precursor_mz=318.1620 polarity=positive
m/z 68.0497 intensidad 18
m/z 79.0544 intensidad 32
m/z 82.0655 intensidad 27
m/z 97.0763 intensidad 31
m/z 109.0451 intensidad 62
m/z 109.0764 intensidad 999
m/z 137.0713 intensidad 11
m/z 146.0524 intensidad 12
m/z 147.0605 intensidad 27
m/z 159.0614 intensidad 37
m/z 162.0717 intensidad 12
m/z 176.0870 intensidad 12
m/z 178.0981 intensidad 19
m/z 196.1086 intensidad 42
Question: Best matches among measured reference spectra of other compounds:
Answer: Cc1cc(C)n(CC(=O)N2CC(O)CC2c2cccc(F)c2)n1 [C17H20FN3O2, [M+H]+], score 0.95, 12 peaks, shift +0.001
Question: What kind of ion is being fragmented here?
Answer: [M+H]+
Question: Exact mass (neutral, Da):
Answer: 317.1540
Question: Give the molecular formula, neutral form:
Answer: C17H20FN3O2
Question: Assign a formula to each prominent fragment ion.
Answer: 196.1086 C9H14N3O2+, 109.0764 C6H9N2+, 109.0451 C7H6F+, 97.0763 C5H9N2+, 79.0544 C6H7+
Question: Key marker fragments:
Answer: 109.0451 = fluorobenzyl
Question: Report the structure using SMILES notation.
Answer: Cc1cc(C)n(CC(=O)N2CC(O)CC2c2ccc(F)cc2)n1
Question: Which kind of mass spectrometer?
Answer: Bruker timsTOF Pro 2
Question: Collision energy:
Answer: 40 eV
Question: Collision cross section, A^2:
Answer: 172.1
